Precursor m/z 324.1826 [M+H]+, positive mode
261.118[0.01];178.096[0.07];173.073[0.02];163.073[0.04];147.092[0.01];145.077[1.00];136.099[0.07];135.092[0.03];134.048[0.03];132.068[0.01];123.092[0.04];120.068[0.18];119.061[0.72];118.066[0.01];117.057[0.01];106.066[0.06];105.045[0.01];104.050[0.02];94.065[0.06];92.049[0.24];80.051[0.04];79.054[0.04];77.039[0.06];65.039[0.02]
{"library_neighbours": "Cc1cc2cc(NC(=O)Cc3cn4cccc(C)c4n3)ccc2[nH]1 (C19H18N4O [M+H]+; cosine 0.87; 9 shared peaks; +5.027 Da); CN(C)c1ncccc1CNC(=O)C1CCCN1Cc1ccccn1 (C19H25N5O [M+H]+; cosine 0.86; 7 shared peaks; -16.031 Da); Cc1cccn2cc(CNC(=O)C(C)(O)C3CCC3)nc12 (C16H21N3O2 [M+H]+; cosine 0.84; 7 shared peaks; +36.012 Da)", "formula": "C18H21N5O", "smiles": "Cc1cccn2cc(CC(=O)NCc3ccnc(N(C)C)c3)nc12", "name": "N-{[2-(dimethylamino)pyridin-4-yl]methyl}-2-{8-methylimidazo[1,2-a]pyridin-2-yl}acetamide", "instrument": "Bruker timsTOF Pro 2", "collision_energy": "60 eV", "ccs": "186.1"}
